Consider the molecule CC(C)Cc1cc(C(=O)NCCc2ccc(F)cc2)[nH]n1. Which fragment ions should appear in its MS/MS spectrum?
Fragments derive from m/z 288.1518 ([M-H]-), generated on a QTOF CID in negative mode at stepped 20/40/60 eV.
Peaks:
strong (>30%): 166.098 288.152
medium (5-30%): 81.046 123.092
